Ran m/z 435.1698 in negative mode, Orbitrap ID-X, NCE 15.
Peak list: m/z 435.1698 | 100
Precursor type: [M+Cl]-
Mass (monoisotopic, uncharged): 400.2012
Which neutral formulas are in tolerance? C15H25F5N6O (-1.5 ppm), C23H24N6O (-1.9 ppm), C12H26F2N8O5 (+2.4 ppm), C14H32N4O7S (+3.1 ppm), C17H29ClF4N4 (-3.2 ppm); 42 CHNOPSFCl formulas within 5 ppm
Formula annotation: C23H24N6O
